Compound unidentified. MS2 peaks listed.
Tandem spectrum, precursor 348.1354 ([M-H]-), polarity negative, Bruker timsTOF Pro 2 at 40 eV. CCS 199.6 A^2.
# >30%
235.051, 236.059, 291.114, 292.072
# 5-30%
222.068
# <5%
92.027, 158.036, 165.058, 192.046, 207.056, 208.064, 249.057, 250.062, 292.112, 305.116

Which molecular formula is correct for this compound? C20H19N3O3. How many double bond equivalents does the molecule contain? 13. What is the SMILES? Cc1nnc(-c2ccc(NC(=O)c3ccc(OCC4CC4)cc3)cc2)o1. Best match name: 4-(cyclopropylmethoxy)-N-[4-(5-methyl-1,3,4-oxadiazol-2-yl)phenyl]benzamide.
